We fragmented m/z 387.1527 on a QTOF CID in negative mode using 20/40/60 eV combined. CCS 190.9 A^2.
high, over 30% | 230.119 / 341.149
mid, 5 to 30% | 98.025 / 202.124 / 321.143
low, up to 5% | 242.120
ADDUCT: [M+HCOO]-
FORMULA: C17H21F3N2O2
FRAGMENTS: 341.149 C17H20F3N2O2-, 230.119 C14H16NO2-, 202.124 C13H16NO-
RDBE: 7
GROUPS: amide, lactam, benzene ring, trifluoromethyl
SMILES: CC(CCc1ccccc1)NC(=O)C1CC(=O)N(CC(F)(F)F)C1
NAME: 5-oxo-N-(4-phenylbutan-2-yl)-1-(2,2,2-trifluoroethyl)pyrrolidine-3-carboxamide
